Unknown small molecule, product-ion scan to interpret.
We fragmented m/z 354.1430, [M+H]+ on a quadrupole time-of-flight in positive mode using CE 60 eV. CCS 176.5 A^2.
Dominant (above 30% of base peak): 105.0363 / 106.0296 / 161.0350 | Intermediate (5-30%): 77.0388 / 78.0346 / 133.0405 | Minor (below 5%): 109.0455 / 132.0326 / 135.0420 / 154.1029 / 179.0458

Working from [M+H]+: M = 354.1430 - 1.0073 = 353.1357 Da.
Of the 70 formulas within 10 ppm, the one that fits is C17H18F3N3O2 (+1.7 ppm, RDBE 9).
Here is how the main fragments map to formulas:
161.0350 C8H5N2O2+, loss of C9H14F3N
154.1029 C9H13FN+, loss of C8H6F2N2O2
77.0388 C6H5+, loss of C11H14F3N3O2
Substructures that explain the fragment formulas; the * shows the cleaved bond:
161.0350 *C(=O)c1cc(-c2ccco2)[nH]n1
On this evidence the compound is 6-[5-(furan-2-yl)-1H-pyrazole-3-carbonyl]-9-(trifluoromethyl)-6-azaspiro[3.5]nonane (C17H18F3N3O2), SMILES O=C(c1cc(-c2ccco2)[nH]n1)N1CCC(C(F)(F)F)C2(CCC2)C1.
